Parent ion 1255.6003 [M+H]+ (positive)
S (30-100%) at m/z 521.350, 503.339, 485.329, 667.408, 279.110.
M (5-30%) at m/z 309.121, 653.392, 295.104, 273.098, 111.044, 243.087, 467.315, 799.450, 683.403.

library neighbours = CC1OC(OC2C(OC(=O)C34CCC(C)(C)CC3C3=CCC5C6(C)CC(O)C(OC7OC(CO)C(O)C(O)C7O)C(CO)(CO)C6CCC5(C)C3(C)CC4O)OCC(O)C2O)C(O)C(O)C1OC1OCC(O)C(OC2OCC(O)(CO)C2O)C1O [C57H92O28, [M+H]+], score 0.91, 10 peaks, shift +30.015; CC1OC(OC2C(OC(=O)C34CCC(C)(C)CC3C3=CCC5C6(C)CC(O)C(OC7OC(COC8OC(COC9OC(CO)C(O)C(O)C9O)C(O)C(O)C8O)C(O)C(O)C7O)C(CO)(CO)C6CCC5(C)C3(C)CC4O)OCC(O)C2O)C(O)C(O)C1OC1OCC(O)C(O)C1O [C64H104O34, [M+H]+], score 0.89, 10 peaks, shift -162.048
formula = C58H94O29
precursor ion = C58H95O29+
np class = Terpenoids / Triterpenoids
smiles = CC1OC(OC2C(OC(=O)C34CCC(C)(C)CC3C3=CCC5C6(C)CC(O)C(OC7OC(COC8OC(CO)C(O)C(O)C8O)C(O)C(O)C7O)C(CO)(CO)C6CCC5(C)C3(C)CC4O)OCC(O)C2O)C(O)C(O)C1OC1OCC(O)C(O)C1O
name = Deapi-platycodin D3
main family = Campanulaceae
instrument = Orbitrap ID-X
collision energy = NCE 15%
